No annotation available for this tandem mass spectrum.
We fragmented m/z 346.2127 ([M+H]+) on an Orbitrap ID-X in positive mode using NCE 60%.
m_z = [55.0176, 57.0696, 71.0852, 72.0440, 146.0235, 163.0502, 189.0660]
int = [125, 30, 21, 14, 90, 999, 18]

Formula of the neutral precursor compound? C19H27N3O3
Report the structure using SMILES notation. CCCCC(CC)CNC(=O)CCn1c(=O)[nH]c2ccccc2c1=O
